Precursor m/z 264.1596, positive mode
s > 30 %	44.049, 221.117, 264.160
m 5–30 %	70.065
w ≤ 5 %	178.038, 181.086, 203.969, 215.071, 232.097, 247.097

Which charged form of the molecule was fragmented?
[M+H-H2O]+
Formula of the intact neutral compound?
C15H23NO4
Compute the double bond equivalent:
5
So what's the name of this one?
1-methyl-4-(2,4,6-trimethoxyphenyl)piperidin-3-ol
Proposed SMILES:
COc1cc(OC)c(C2CCN(C)CC2O)c(OC)c1
Instrument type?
Orbitrap ID-X
Energy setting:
15% (normalized)
